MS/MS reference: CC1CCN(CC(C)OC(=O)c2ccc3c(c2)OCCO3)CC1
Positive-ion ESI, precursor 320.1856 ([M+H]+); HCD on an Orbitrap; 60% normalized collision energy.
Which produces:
strong, >30%: 163.039 [C9H7O3+], 140.143 [C9H18N+] | medium, 5-30%: 98.096 [C6H12N+], 72.080 [C4H10N+], 70.065 [C4H8N+], 69.069 [C5H9+], 55.054 [C4H7+] | weak, <5%: 221.081 [C12H13O4+], 179.129, 153.054 [C8H9O3+], 107.012 [C6H3O2+], 56.049 [C3H6N+]
